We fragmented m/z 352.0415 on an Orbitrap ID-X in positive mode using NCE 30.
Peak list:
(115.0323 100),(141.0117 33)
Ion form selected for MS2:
[M+H]+
Monoisotopic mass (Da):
351.0347
Formula, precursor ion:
C14H14N3O4S2+
Major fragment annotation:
141.0117 C5H5N2OS+, 115.0323 C4H7N2S+
Suggest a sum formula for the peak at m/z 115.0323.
C4H7N2S+
What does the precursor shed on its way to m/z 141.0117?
C9H9NO3S
Based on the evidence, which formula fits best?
C14H13N3O4S2
What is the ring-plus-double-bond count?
10
What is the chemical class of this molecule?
Organoheterocyclic compounds / Benzothiazines
What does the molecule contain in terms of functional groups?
amide, sulfonamide, benzene ring, thiazole
Chemical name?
meloxicam
Resolved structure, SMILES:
Cc1cnc(NC(=O)C2=C(O)c3ccccc3S(=O)(=O)N2C)s1
